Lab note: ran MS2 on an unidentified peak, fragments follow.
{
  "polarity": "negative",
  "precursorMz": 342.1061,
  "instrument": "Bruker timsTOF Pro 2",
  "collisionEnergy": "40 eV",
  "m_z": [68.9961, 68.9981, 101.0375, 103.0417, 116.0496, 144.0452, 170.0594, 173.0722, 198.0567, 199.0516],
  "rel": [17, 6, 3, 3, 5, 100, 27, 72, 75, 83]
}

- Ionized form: [M-H]-
- Which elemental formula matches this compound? C15H16F3N3O3
- List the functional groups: alcohol, urea, benzene ring, pyridine, trifluoromethyl
- SMILES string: CN(CC(O)C(F)(F)F)C(=O)NCc1cc(=O)[nH]c2ccccc12
